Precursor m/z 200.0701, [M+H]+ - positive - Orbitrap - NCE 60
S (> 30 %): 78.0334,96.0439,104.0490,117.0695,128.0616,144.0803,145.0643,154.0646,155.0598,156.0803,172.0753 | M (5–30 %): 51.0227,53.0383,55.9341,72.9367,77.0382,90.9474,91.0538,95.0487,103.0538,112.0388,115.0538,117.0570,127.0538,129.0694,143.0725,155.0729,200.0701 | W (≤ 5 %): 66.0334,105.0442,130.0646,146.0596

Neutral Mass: 199.0633
Precursor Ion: C12H10NO2+
Fragments: 172.0753 C11H10NO+; 156.0803 C11H10N+; 96.0439 C5H6NO+
Neutral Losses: CO (carbon monoxide) to 172.0753, CO2 (carbon dioxide) to 156.0803
Diagnostic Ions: 77.0382 = phenyl
Formula: C12H9NO2
Rdbe: 9
Groups: carboxylic acid, benzene ring, pyridine
Name: 3-Phenylisonicotinic acid
Smiles: O=C(O)c1ccncc1-c1ccccc1
